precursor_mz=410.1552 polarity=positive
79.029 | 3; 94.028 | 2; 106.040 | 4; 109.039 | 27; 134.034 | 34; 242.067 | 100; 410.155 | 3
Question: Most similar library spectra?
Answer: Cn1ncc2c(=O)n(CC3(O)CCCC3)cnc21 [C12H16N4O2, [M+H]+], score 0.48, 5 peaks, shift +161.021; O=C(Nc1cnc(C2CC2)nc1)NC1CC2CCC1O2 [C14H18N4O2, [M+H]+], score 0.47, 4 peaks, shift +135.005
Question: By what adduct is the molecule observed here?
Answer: [M+H]+
Question: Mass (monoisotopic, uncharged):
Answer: 409.1474
Question: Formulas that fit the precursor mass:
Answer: C19H21F6NO2 (+0.7 ppm), C17H18F3N7O2 (+1.3 ppm), C10H25ClFN7O7 (-2.1 ppm), C18H29ClFNO4S (-2.6 ppm), C18H26ClF2NO5 (+2.9 ppm); 74 CHNOPSFCl formulas within 5 ppm
Question: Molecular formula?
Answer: C17H18F3N7O2
Question: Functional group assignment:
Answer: amide; tertiary amine; piperazine; pyrazole; trifluoromethyl
Question: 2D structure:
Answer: C(N1CCN(C(=O)c2cnn(-c3nn4cccc4c(=O)[nH]3)c2C)CC1)C(F)(F)F
Question: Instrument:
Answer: Orbitrap ID-X
Question: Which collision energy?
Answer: merged NCE 20/30/60
